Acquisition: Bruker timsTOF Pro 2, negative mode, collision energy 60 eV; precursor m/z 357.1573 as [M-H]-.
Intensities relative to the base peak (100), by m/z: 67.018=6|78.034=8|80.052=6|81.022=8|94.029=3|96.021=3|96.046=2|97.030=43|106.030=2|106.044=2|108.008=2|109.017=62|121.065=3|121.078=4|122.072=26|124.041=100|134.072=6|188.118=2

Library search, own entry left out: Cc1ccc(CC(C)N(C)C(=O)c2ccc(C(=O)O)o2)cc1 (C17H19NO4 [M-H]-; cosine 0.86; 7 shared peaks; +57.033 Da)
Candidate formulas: C18H22N4O4 (+1.3 ppm), C12H28Cl2N6O2 (-1.4 ppm), C13H22F4N4O3 (+5.0 ppm), C18H22F4N2O (-6.3 ppm), C11H27N4O7P (+7.9 ppm); 67 CHNOPSFCl formulas within 10 ppm
Which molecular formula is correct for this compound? C18H22N4O4
Key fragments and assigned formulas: 124.041 C6H6NO2-, 122.072 C6H8N3-, 97.030 C5H5O2-, 80.052 C5H6N-, 78.034 C5H4N-
Structure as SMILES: Cc1cc(N2CCC(N(C)C(=O)c3ccc(C(=O)O)o3)CC2)nc(C)n1
